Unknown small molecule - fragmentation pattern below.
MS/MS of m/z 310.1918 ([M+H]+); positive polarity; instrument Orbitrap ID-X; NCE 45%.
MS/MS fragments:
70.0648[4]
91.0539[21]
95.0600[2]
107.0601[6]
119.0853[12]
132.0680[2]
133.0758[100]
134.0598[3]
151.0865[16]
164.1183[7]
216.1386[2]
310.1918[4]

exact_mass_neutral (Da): 309.1841. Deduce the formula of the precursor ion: C19H24N3O+. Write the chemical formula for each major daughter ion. 151.0865 C8H11N2O+; 133.0758 C8H9N2+; 91.0539 C7H7+. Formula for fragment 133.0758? C8H9N2+. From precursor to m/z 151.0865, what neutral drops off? C11H13N. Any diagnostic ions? 91.0539 = benzyl/tropylium. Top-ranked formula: C19H23N3O. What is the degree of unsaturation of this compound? 10. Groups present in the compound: amide; benzene ring; pyridine. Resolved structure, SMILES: CCC(C(=O)N(C)C1CN(c2ccccn2)C1)c1ccccc1.
